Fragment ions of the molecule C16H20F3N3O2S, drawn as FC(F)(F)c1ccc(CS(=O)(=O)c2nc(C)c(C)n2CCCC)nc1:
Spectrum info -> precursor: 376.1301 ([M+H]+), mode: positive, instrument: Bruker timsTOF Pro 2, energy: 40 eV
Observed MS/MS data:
> '96.081': 15
> '97.077': 23 <C5H9N2+>
> '110.084': 62 <C6H10N2+>
> '111.105': 25
> '152.131': 18 <C9H16N2+>
> '153.139': 84 <C9H17N2+>
> '160.037': 100 <C7H5F3N+>
> '256.106': 20
